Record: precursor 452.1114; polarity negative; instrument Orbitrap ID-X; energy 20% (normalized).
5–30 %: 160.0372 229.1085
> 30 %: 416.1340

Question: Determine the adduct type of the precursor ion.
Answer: [M+Cl]-
Question: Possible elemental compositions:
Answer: C15H30ClFN3O3PS (+0.5 ppm), C13H25ClFN5O7 (-1.6 ppm), C20H18F3N5O2 (+1.8 ppm), C16H32ClNO5S2 (+2.3 ppm), C19H23ClF3N3O2 (-2.6 ppm); 82 CHNOPSFCl formulas within 5 ppm
Question: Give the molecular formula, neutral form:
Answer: C20H18F3N5O2
Question: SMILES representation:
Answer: O=C(Nc1ccc(C(F)(F)F)cc1)N1CCN(c2ccc(-c3ccco3)nn2)CC1
